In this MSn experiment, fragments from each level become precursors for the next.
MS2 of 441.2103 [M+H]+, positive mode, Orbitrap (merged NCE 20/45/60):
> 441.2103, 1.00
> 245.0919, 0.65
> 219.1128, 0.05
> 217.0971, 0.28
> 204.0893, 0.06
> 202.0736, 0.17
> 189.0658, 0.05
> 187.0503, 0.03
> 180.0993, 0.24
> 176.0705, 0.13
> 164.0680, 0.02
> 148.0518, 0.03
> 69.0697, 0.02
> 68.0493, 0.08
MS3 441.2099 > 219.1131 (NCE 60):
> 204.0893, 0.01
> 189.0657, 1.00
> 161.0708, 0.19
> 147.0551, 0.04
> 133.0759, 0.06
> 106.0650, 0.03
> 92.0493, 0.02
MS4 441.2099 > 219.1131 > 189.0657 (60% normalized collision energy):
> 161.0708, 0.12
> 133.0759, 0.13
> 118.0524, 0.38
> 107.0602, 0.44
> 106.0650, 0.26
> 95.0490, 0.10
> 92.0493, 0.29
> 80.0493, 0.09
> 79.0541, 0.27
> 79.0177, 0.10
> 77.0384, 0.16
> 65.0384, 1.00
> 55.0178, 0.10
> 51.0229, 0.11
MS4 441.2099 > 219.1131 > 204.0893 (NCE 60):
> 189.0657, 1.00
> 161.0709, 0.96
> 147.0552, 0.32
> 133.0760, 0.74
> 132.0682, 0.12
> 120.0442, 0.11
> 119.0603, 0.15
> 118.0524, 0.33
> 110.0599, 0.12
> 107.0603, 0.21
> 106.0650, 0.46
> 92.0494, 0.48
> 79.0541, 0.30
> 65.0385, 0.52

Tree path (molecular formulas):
C21H28F3N4O3+ -(C9H13F3N2O)-> C12H15N2O2+ -(C2H6)-> C10H9N2O2+
C21H28F3N4O3+ -(C9H13F3N2O)-> C12H15N2O2+ -(CH3)-> C11H12N2O2+
MolecularFormula: C21H27F3N4O3. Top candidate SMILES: COc1ccc(OC)c(-c2cc(C(=O)NCC3CCN(CC(F)(F)F)CC3)n(C)n2)c1.
